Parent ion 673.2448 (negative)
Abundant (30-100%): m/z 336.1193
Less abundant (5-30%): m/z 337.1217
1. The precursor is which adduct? [2M-H]-
2. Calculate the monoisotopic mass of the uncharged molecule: 337.1263
3. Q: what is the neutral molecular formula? C14H14F3N7
4. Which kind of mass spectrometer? Bruker timsTOF Pro 2
5. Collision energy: 40 eV
6. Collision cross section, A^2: 246.0
